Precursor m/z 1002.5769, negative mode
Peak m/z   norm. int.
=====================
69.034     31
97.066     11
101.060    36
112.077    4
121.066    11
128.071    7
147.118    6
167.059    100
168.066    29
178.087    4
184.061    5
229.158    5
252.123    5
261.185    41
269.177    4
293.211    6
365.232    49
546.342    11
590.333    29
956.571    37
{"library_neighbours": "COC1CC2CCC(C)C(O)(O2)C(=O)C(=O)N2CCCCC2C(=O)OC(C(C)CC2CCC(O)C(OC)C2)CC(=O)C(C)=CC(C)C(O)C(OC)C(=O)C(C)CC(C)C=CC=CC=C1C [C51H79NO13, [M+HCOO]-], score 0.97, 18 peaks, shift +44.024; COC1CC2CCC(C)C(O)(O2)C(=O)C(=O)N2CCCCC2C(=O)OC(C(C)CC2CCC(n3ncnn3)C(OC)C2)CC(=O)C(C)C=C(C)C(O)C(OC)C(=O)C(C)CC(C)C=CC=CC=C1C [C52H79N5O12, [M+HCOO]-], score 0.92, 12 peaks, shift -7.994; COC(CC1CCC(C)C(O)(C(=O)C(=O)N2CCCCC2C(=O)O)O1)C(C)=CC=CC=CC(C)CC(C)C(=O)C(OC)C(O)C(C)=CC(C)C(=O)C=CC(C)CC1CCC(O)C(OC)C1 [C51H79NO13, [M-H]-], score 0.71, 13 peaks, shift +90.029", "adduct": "[M+HCOO]-", "neutral_mass": "957.5814", "formula": "C53H83NO14", "fragments": "956.571 C53H82NO14-; 101.060 C5H9O2-; 69.034 C4H5O-", "name": "001, RAD", "smiles": "C1(O)C(C)=CC(C)C(=O)CC(C(C)CC2CCC(OCCO)C(OC)C2)OC(=O)C2CCCCN2C(=O)C(=O)C2(O)OC(CCC2C)CC(OC)C(C)=CC=CC=CC(C)CC(C)C(=O)C1OC", "instrument": "Orbitrap ID-X", "collision_energy": "NCE 15/20/60 merged"}
